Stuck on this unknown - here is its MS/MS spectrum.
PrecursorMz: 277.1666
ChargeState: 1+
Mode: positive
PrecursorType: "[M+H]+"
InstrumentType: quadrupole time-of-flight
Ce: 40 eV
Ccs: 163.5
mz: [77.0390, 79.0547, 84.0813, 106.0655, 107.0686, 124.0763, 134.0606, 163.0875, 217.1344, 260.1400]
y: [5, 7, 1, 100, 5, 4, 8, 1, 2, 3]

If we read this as [M+H]+, the neutral should be 277.1666 - 1.0073 = 276.1593 Da.
9 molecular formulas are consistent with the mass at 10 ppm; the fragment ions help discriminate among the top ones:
C11H21FN4O3 -1.6 ppm, 16%
C14H20N4O2 +2.5 ppm, 100%
C12H25N2O3P -3.5 ppm, 12%
C9H21ClN8 +5.6 ppm, 18%
m/z 217.1344 is explained by C14H20N4O2 as C13H17N2O+; no subformula of C9H21ClN8 matches it.
Highest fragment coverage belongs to C14H20N4O2, which deviates by +2.5 ppm and has RDBE 7.
Formulas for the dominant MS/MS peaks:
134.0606 C8H8NO+, loss of C6H13N3O
106.0655 C7H8N+, loss of C7H13N3O2
77.0390 C6H5+, loss of C8H16N4O2
Possible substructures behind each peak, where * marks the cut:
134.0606 *C(=O)c1cc(CC)ccn1
106.0655 *c1cc(CC)ccn1
We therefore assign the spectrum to CCc1ccnc(C(=O)N2CCC(NC(N)=O)CC2)c1, a compound of formula C14H20N4O2.
